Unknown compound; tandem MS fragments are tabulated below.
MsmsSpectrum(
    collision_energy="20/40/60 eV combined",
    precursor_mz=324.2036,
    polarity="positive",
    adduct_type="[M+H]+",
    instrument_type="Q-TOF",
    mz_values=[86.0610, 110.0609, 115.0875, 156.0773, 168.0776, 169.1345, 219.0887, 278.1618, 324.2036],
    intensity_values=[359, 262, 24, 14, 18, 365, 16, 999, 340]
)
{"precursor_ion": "C15H26N5O3+", "fragments": "278.1618 C13H20N5O2+, 169.1345 C9H17N2O+, 110.0609 C6H8NO+, 86.0610 C4H8NO+", "formula": "C15H25N5O3", "groups": "ester; urea; piperidine; imidazole", "smiles": "CCOC(=O)c1ncn(C2CCN(C(=O)N(C)CC)CC2)c1N"}
